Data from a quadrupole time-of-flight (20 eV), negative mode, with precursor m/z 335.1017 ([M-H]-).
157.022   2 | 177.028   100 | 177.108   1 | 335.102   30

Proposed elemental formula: C17H15F3N2O2. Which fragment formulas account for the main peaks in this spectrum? 177.028 C6H4F3N2O-. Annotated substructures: amide, benzene ring, pyridine, trifluoromethyl. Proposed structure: O=C(Cc1ccc2c(c1)CCC2)Nc1cc(C(F)(F)F)c[nH]c1=O.
